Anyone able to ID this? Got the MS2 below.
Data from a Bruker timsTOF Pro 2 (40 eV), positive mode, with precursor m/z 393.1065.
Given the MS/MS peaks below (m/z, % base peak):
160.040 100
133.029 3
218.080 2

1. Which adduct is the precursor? [M+H]+
2. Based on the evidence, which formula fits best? C19H15F3N2O4
3. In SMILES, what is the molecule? COc1ccccc1N(CC(F)(F)F)C(=O)CN1C(=O)c2ccccc2C1=O
4. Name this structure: 2-(1,3-dioxo-2,3-dihydro-1H-isoindol-2-yl)-N-(2-methoxyphenyl)-N-(2,2,2-trifluoroethyl)acetamide
